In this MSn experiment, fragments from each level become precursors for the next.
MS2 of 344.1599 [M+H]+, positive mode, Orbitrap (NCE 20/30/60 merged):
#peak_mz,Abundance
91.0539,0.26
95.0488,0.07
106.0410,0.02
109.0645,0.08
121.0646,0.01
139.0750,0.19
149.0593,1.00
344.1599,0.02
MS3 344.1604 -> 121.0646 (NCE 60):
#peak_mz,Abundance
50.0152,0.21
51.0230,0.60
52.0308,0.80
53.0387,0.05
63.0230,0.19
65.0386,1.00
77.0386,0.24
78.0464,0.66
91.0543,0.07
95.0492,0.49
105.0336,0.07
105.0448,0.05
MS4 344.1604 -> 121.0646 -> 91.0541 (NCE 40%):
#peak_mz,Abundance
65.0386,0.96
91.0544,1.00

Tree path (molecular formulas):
C18H22N3O4+ -(C10H13N3O3)-> C8H9O+ -(CH2O)-> C7H7+
Based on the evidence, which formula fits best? C18H21N3O4
Molecular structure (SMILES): COc1cc(C(=O)N2CCN(C(=O)c3ncoc3C)CC2)ccc1C
